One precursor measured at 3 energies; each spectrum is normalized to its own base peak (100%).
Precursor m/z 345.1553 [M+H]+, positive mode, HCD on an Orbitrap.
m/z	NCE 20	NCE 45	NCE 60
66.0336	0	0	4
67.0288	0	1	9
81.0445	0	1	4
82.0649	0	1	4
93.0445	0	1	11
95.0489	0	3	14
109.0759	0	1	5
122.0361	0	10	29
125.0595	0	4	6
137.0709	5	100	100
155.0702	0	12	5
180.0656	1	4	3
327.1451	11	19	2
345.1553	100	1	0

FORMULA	C17H20N4O4
SMILES	COc1cc(NC(=O)c2cc(N3CCOCC3)ncn2)cc(OC)c1
